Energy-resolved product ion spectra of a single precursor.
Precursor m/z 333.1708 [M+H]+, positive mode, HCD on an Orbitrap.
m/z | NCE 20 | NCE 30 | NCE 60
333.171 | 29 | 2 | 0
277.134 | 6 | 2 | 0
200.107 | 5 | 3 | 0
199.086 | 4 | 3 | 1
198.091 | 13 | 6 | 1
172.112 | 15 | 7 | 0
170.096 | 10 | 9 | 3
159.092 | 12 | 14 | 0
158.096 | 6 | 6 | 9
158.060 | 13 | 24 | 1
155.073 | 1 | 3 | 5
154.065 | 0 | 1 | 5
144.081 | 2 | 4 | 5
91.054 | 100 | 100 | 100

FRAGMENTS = 91.054 C7H7+
FORMULA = C20H20N4O
SMILES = Cc1ccc(-n2nnc(C(=O)NCc3ccccc3)c2C2CC2)cc1
